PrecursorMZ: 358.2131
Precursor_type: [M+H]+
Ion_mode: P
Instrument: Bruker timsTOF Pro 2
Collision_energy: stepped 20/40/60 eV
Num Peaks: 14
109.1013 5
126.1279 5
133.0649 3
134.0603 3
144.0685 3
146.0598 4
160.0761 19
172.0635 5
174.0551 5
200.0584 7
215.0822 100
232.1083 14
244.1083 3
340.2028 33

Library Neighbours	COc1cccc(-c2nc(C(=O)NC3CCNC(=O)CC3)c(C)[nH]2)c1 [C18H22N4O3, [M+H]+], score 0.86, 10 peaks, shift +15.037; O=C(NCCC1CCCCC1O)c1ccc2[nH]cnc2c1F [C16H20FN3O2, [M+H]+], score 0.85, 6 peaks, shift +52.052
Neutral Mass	357.2052
Formula	C20H27N3O3
Precursor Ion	C20H28N3O3+
Fragments	340.2028 C20H26N3O2+, 232.1083 C12H14N3O2+, 215.0822 C12H11N2O2+, 200.0584 C11H8N2O2+, 172.0635 C10H8N2O+, 134.0603 C8H8NO+, 126.1279 C8H16N+, 109.1013 C8H13+
Smiles	COc1cccc(-c2nc(C(=O)NCC3(C(O)C(C)C)CC3)c(C)[nH]2)c1
